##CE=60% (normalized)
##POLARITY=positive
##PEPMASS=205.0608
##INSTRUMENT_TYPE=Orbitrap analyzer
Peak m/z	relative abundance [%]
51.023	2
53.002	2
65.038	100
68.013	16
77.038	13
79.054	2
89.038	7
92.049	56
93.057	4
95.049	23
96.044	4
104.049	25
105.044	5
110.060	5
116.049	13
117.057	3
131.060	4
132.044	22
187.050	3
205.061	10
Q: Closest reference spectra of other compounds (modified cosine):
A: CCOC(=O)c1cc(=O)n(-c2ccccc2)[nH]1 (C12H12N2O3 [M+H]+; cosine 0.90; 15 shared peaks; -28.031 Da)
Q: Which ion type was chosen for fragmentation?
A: [M+H]+
Q: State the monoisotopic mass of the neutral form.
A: 204.0535
Q: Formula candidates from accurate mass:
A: C10H8N2O3 (+0.2 ppm), C7H12ClF3O (+3.2 ppm), C6H12F3O2P (+4.0 ppm), C5H11F3N2OS (-4.4 ppm); 6 CHNOPSFCl formulas within 5 ppm
Q: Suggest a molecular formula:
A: C10H8N2O3
Q: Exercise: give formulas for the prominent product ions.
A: 131.060 C8H7N2+, 77.038 C6H5+, 68.013 C3H2NO+
Q: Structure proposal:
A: O=C(O)c1cc(=O)n(-c2ccccc2)[nH]1
Q: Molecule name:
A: 5-oxo-1-phenyl-2,5-dihydro-1H-pyrazole-3-carboxylic acid
